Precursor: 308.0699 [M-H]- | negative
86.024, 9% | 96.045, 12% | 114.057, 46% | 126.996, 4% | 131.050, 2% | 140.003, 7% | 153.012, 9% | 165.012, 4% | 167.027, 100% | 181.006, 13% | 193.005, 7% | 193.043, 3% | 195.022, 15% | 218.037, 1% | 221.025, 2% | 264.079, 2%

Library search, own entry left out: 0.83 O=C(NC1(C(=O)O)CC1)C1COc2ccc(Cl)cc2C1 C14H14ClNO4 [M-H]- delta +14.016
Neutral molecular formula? C15H16ClNO4
Which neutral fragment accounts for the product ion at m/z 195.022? C5H7NO2
Anyone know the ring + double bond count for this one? 8
Propose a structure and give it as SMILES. O=C(NC1(C(=O)O)CCC1)C1COc2ccc(Cl)cc2C1
Name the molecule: 1-(6-chloro-3,4-dihydro-2H-1-benzopyran-3-amido)cyclobutane-1-carboxylic acid
Instrument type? Bruker timsTOF Pro 2
Collision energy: 40 eV
CCS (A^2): 177.2
